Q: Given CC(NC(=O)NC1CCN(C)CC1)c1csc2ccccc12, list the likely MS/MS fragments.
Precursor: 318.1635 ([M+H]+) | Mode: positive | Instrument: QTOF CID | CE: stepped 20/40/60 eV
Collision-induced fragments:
70.065; 5.7 "C4H8N+"
98.097; 52.7 "C6H12N+"
115.055; 5.6
115.124; 48.9 "C6H15N2+"
117.071; 16.0
127.055; 4.5
128.063; 54.2
141.103; 39.2 "C7H13N2O+"
158.130; 3.2 "C7H16N3O+"
161.043; 100.0 "C10H9S+"
163.040; 6.2
318.164; 61.7 "C17H24N3OS+"
CCS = 173.4
